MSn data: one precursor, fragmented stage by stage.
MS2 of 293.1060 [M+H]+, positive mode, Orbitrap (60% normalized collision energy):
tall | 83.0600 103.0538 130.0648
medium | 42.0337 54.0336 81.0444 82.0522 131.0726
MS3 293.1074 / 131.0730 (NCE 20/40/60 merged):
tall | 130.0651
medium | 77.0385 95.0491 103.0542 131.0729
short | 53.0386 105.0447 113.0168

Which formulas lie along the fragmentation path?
C13H17N4O2S+, minus C4H8N3O2S gives C9H9N+
Question: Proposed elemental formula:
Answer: C13H16N4O2S
Question: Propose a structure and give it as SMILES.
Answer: Cn1cnc(S(=O)(=O)NC2Cc3ccccc3C2N)c1
